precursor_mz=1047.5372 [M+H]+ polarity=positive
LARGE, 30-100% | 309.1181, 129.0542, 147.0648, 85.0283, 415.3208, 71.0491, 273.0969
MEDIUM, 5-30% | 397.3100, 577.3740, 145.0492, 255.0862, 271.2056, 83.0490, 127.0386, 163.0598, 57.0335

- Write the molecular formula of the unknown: C51H82O22
- How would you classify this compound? Lipids and lipid-like molecules > Steroids and steroid derivatives
- Biosynthetic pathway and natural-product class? Terpenoids / Steroids
- Identify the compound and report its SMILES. CC1CCC2(OC1)OC1CC3C4CC=C5CC(OC6OC(CO)C(OC7OC(CO)C(O)C(OC8OC(CO)C(O)C(O)C8O)C7O)C(O)C6OC6OC(C)C(O)C(O)C6O)CCC5(C)C4CCC3(C)C1C2C
- Proposed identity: Zingiberen newsaponin
- Which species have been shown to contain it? Balanites aegyptiaca, Dioscorea zingiberensis, Dioscorea villosa and others
- Which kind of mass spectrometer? Orbitrap ID-X, MSn scans merged into one pseudo-MS2
- CE: NCE 15/20/40/60 merged
